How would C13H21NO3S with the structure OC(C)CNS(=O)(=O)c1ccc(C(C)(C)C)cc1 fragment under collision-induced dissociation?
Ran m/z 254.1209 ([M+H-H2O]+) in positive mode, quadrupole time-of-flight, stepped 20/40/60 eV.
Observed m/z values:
mz,intensity,formula
77.038,22,C6H5+
79.054,10,C6H7+
91.054,66,
93.070,6,
103.054,12,
105.070,54,
115.055,13,C9H7+
117.070,21,C9H9+
131.086,8,C10H11+
133.102,100,C10H13+
197.064,74,C10H13O2S+
199.059,4,
254.122,6,C13H20NO2S+
Collision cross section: 159.2
